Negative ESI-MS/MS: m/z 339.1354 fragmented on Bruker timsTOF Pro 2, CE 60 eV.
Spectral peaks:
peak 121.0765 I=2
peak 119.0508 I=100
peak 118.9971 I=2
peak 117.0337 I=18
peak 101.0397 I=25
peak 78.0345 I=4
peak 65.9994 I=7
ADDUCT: [M-H]-
PRECURSOR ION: C19H19N2O4-
FORMULA: C19H20N2O4
RDBE: 11
GROUPS: carboxylic acid, amide, benzene ring, pyridine, morpholine
SMILES: CC1(C)COC(c2ccccc2)CN1C(=O)c1ccc(C(=O)O)nc1
NAME: 5-(5,5-dimethyl-2-phenylmorpholine-4-carbonyl)pyridine-2-carboxylic acid
